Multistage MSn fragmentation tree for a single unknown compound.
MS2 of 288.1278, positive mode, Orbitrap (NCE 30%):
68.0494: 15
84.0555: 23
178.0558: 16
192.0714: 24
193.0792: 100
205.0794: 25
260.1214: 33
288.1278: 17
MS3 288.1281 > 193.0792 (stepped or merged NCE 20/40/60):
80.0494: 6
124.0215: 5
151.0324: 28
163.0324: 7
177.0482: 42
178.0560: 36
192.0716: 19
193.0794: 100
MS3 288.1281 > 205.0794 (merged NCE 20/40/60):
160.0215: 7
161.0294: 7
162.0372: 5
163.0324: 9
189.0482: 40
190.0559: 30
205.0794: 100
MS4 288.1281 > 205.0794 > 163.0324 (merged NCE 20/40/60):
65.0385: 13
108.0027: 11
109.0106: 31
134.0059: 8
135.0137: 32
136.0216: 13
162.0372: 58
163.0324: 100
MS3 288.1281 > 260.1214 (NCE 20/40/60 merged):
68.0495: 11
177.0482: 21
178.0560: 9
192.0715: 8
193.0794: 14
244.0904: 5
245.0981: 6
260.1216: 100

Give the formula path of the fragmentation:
C14H18N5S+ -(C4H5N3)-> C10H13N2S+
C14H18N5S+ -(C3H5N3)-> C11H13N2S+ -(C3H6)-> C8H7N2S+
C14H18N5S+ -(N2)-> C14H18N3S+
State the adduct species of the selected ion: [M+H]+. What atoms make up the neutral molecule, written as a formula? C14H17N5S. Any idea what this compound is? N-[(1-methyl-1H-1,2,3-triazol-5-yl)methyl]-2-(propan-2-yl)-1,3-benzothiazol-6-amine. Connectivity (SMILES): CC(C)c1nc2ccc(NCc3cnnn3C)cc2s1.
